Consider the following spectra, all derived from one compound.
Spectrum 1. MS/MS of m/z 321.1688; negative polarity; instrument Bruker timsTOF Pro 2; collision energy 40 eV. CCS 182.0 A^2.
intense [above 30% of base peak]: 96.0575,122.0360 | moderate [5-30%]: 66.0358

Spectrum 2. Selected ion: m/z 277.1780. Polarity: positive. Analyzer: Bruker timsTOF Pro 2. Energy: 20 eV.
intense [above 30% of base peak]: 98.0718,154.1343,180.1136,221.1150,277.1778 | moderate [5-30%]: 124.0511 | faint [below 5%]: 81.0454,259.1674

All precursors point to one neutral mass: 276.1706 from 321.1688 as [M+HCOO]-; 276.1707 from 277.1780 as [M+H]+.
formula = C13H20N6O
fragments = from the [M+H]+ precursor, 221.1150 C9H13N6O+, 180.1136 C9H14N3O+, 154.1343 C8H16N3+, 124.0511 C5H6N3O+, 98.0718 C4H8N3+
smiles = CCC(C)n1ncc(NC(=O)Nc2cc(C)n[nH]2)c1C
